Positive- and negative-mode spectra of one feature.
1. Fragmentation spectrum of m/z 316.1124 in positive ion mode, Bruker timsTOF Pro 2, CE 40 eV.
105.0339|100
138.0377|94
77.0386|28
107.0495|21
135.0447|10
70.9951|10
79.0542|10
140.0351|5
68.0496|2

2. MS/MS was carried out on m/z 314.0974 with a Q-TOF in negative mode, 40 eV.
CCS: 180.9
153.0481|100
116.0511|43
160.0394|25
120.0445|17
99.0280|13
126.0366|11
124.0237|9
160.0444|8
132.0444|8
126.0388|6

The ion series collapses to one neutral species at 315.1051 from 316.1124 as [M+H]+; 315.1047 from 314.0974 as [M-H]-.
formula: C16H17N3O2S
fragments: from the [M-H]- precursor, 160.0394 C9H6NO2-, 153.0481 C7H9N2S-, 124.0237 C6H6NS-, 120.0445 C7H6NO-, 116.0511 C8H6N-
smiles: c1ccccc1C(=O)NCC(=O)NCc1csc(C2CC2)n1
